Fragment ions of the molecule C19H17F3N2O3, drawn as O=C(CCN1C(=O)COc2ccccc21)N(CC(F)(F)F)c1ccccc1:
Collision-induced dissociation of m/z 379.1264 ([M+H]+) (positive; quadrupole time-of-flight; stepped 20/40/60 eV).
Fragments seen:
77.039, 6%; 79.055, 3%; 106.066, 3%; 107.050, 10%; 134.061, 80%; 150.055, 4% <C8H8NO2+>; 162.056, 68%; 204.066, 100% <C11H10NO3+>.
